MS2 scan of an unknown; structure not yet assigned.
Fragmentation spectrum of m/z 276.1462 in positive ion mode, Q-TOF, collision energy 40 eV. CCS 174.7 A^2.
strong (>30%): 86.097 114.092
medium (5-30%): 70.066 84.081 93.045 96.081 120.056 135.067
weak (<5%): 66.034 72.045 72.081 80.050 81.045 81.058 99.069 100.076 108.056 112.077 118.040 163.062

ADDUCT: [M+H]+
FORMULA: C13H17N5O2
RDBE: 8
SMILES: Cc1cncnc1-c1noc(C2CN(C)CC(C)O2)n1
NAME: (2R,6R)-2,4-dimethyl-6-[3-(5-methylpyrimidin-4-yl)-1,2,4-oxadiazol-5-yl]morpholine
